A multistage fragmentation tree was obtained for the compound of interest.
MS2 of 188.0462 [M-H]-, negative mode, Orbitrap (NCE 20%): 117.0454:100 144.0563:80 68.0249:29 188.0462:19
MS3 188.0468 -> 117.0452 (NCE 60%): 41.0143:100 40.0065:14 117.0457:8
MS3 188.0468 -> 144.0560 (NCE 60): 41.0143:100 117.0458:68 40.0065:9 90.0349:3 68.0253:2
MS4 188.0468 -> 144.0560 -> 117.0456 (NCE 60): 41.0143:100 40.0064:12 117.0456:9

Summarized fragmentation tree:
C9H6N3O2- -(CO2)-> C8H6N3- -(CHN)-> C7H5N2-
Deduce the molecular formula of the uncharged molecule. C9H7N3O2. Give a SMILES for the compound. C(=O)(O)c1cccc(-n2cncn2)c1.
